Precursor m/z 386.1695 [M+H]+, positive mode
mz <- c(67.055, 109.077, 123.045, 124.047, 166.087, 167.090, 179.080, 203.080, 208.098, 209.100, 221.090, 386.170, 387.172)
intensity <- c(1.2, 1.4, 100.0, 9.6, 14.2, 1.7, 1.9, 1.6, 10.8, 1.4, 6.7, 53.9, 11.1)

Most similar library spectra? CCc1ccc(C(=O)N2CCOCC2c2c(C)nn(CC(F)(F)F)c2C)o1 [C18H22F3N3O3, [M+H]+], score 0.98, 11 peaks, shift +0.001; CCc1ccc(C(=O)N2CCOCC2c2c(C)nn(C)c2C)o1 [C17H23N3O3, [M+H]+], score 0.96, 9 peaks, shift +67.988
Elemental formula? C18H22F3N3O3
Annotated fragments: 221.090 C9H12F3N2O+, 208.098 C11H14NO3+
Identify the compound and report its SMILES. Cc1cc(C)c(C(=O)N2CCOCC2c2c(C)nn(CC(F)(F)F)c2C)o1
Instrument: Bruker timsTOF Pro 2
CE: stepped 20/40/60 eV
Collision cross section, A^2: 187.9
